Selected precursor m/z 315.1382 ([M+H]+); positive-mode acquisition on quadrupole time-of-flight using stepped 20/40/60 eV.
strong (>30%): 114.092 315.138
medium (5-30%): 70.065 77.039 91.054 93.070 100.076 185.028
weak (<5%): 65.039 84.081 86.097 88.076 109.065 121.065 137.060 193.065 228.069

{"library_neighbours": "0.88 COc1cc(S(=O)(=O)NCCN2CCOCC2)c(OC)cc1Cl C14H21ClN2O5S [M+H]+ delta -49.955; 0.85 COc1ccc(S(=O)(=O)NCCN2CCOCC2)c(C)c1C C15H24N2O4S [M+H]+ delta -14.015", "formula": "C14H22N2O4S", "fragments": "185.028 C8H9O3S+; 114.092 C6H12NO+; 100.076 C5H10NO+; 91.054 C7H7+; 70.065 C4H8N+", "diagnostic_ions": "100.076 = methylene-morpholinium, 77.039 = phenyl", "groups": "methoxy; tertiary amine; sulfonamide; benzene ring; morpholine", "smiles": "COc1ccc(C)cc1S(=O)(=O)NCCN1CCOCC1"}
